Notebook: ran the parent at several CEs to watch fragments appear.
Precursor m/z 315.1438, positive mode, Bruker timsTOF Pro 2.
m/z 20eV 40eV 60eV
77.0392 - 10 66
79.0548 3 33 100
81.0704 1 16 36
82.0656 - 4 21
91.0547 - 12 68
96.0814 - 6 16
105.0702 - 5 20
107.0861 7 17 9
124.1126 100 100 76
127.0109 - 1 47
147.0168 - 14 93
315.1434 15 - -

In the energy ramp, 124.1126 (C8H14N+) starts as the base peak and 79.0548 (C6H7+) ends as it.
1. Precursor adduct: [M+H]+
2. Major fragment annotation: 147.0168 C5H2F3N2+; 124.1126 C8H14N+; 105.0702 C8H9+; 96.0814 C6H10N+; 91.0547 C7H7+; 82.0656 C5H8N+; 81.0704 C6H9+; 79.0548 C6H7+
3. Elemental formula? C14H17F3N4O
4. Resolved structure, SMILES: NC1CC12CCC(NC(=O)c1cc(C(F)(F)F)ncn1)CC2
